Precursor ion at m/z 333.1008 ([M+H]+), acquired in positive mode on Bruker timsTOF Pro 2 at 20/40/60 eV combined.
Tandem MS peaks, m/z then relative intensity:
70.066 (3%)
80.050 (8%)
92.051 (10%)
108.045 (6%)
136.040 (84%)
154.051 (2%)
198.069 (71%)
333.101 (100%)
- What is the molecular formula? C17H17ClN2O3
- Tentative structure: C1C(Oc2cccc(Cl)c2)CCN1C(=O)c1c[nH]c(C)cc1=O
